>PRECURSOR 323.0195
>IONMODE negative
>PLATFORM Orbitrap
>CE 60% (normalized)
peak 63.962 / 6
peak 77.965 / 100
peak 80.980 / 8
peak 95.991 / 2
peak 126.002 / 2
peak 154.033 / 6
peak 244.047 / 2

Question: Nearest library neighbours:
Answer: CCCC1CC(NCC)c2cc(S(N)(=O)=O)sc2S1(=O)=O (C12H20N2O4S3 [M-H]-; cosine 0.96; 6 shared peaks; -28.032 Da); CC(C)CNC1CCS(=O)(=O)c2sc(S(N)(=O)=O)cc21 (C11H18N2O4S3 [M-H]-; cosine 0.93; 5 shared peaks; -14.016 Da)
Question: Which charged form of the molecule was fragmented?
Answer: [M-H]-
Question: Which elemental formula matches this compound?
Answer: C10H16N2O4S3
Question: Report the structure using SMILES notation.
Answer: C1(NCC)CC(C)S(=O)(=O)c2sc(S(N)(=O)=O)cc21
Question: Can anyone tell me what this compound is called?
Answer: dorzolamide
